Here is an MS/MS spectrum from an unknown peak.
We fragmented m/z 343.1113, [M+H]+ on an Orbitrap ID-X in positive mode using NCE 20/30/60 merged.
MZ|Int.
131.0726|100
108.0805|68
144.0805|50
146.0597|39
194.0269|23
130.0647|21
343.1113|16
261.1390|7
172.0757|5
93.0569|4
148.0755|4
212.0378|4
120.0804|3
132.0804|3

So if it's [M+H]+, the molecule itself is 343.1113 - 1.0073 = 342.1040 Da.
formula_candidates=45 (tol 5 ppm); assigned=C18H18N2O3S; error=+0.6 ppm; rdbe=11
The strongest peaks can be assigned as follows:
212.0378 C9H10NO3S+, loss of C9H9N
194.0269 C9H8NO2S+, loss of C9H11NO
148.0755 C9H10NO+, loss of C9H9NO2S
146.0597 C9H8NO+, loss of C9H11NO2S
131.0726 C9H9N+, loss of C9H10NO3S
130.0647 C9H8N+, loss of C9H11NO3S
108.0805 C7H10N+, loss of C11H9NO3S
93.0569 C6H7N+, loss of C12H12NO3S
Pieces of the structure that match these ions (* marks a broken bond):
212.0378 *S(=O)(=O)CC(=O)Nc1ccc(C)cc1
194.0269 *S(=O)(=O)c1cn(C)c2ccccc12
148.0755 *CC(=O)Nc1ccc(C)cc1
146.0597 *CC(=O)Nc1ccc(C)cc1
Everything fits c1ccc2c(S(=O)(=O)CC(=O)Nc3ccc(C)cc3)cn(C)c2c1, a C18H18N2O3S molecule.
